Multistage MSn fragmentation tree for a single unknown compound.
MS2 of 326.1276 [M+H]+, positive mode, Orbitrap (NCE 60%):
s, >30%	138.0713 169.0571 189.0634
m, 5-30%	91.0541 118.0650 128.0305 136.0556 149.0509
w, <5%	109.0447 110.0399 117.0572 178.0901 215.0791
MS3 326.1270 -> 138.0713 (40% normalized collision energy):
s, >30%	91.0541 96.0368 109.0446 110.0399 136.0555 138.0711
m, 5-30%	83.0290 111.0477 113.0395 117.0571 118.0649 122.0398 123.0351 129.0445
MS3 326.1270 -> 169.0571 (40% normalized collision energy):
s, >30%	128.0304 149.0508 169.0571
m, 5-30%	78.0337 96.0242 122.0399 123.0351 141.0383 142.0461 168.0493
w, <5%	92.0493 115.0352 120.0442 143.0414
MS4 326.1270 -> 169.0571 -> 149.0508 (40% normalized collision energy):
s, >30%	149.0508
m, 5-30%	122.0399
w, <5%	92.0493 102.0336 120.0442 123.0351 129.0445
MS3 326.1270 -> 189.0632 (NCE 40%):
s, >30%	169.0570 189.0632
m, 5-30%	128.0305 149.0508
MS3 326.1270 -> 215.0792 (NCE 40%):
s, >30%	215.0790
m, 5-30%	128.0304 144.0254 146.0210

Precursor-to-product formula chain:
C16H16F4N3+ -(C8H7F3N2)-> C8H9FN+
C16H16F4N3+ -(C8H9F2N)-> C8H7F2N2+ -(FH)-> C8H6FN2+
C16H16F4N3+ -(C8H8FN)-> C8H8F3N2+
C16H16F4N3+ -(C6H6FN)-> C10H10F3N2+
FORMULA: C16H15F4N3
SMILES: Fc1ccc(N2CCN(c3ncccc3C(F)(F)F)CC2)cc1
